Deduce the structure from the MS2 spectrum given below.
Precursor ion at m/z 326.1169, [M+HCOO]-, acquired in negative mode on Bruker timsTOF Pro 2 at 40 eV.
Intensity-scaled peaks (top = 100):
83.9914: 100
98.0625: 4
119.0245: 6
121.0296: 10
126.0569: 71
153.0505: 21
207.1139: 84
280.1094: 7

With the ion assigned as [M+HCOO]-, the free molecule has mass 326.1169 - 44.9982 = 281.1187.
22 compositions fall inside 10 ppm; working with C13H19N3O2S (-3.9 ppm; RDBE 6).
Key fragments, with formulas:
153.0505 C7H9N2S-, loss of C7H11NO4
126.0569 C6H8NO2-, loss of C8H12N2O2S
98.0625 C5H8NO-, loss of C9H12N2O3S
83.9914 C3H2NS-, loss of C11H18N2O4
Fragments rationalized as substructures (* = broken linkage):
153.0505 *NC(c1nccs1)C1CC1
126.0569 *C(=O)NCC1(CO)CC1
98.0625 *NCC1(CO)CC1
83.9914 *c1nccs1
Record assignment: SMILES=O=C(NCC1(CO)CC1)NC(c1nccs1)C1CC1; formula=C13H19N3O2S
Closely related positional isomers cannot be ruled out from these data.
